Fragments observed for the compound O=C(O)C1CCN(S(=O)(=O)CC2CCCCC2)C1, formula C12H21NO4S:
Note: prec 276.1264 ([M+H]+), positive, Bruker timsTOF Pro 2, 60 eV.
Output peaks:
strong (>30%): 68.050 [C4H6N+] 70.065 [C4H8N+] 98.061 [C5H8NO+]
medium (5-30%): 67.042 [C4H5N+] 67.052 69.033 [C4H5O+] 69.071 [C5H9+] 86.059 [C4H8NO+] 87.043 [C4H7O2+] 114.057 [C5H8NO2+] 116.070 [C5H10NO2+]
weak (<5%): 77.038 95.087 [C7H11+] 126.002 [C5H4NOS+] 181.065 185.053 [C8H11NO2S+]
